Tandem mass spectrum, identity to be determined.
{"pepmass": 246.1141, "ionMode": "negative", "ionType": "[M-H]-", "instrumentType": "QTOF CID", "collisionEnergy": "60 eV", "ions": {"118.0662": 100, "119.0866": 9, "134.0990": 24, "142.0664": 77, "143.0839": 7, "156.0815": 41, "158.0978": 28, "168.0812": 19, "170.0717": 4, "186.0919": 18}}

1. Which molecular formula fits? C14H17NO3
2. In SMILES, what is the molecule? CC(C)c1ccc(N2CCC(C(=O)O)C2=O)cc1
3. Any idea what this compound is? 2-oxo-1-[4-(propan-2-yl)phenyl]pyrrolidine-3-carboxylic acid
